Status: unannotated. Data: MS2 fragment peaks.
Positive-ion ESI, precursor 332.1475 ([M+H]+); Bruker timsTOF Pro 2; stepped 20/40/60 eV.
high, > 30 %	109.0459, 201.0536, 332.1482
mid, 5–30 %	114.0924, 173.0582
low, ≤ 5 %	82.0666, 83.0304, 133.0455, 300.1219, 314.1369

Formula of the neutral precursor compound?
C16H20F3NO3
SMILES:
COC1CC(CO)N(C(=O)c2ccc(CCC(F)(F)F)cc2)C1
